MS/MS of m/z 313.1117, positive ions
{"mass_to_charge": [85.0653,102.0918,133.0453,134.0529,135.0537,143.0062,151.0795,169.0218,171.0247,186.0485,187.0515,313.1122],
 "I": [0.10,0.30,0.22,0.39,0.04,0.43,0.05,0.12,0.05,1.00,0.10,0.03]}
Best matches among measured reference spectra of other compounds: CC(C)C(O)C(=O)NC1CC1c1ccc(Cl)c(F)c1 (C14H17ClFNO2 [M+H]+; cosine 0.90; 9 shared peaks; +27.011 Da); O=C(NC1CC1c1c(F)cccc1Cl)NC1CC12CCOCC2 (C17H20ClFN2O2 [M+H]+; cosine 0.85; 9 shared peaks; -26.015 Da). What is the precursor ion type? [M+H]+. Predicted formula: C15H18ClFN2O2. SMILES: O=C(NC1CCOCC1)NC1CC1c1ccc(Cl)c(F)c1. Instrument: Bruker timsTOF Pro 2. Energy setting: stepped 20/40/60 eV. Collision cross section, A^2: 173.3.
